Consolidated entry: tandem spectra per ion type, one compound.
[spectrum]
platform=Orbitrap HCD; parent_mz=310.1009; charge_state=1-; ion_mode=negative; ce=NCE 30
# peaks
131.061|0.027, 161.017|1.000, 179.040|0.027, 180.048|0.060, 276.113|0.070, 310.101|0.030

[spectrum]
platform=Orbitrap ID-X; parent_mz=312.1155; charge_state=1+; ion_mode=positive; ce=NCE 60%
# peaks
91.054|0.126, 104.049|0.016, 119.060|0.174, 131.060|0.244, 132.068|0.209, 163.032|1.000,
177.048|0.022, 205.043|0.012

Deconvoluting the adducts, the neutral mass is 311.1082 from 310.1009 as [M-H]-, 311.1082 from 312.1155 as [M+H]+.
FORMULA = C17H17N3OS
FRAGMENTS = from the [M+H]+ precursor, 163.032 C8H7N2S+; 132.068 C8H8N2+; 131.060 C8H7N2+; 119.060 C7H7N2+; 91.054 C7H7+
SMILES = O=C(CSCc1nc2ccccc2[nH]1)NCc1ccccc1
